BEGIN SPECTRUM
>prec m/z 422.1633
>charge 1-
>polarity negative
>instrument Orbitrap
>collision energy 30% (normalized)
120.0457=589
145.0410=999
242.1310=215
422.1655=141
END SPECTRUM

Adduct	[M-H]-
Formula	C22H22FN5O3
Smiles	NC(=O)c1cc(NC(=O)N2CCCCCC2c2noc(-c3ccccc3)n2)ccc1F
